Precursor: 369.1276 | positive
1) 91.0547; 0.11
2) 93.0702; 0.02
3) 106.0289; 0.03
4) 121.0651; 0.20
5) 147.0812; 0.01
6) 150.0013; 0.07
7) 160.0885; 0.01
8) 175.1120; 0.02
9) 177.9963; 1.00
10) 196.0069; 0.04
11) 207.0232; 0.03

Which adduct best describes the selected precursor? [M+H]+
Neutral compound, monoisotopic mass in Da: 368.1195
Which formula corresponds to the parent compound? C20H20N2O3S
What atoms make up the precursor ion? C20H21N2O3S+
Diagnostic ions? 91.0547 = benzyl/tropylium
Which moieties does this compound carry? amide, methoxy, benzene ring, pyrrolidine, furan, thiazole
Predicted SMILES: COc1ccccc1CC1CCCN1C(=O)c1csc(-c2ccoc2)n1
Name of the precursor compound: 2-(furan-3-yl)-4-{2-[(2-methoxyphenyl)methyl]pyrrolidine-1-carbonyl}-1,3-thiazole
MS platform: Bruker timsTOF Pro 2
CE: 40 eV
CCS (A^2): 183.1
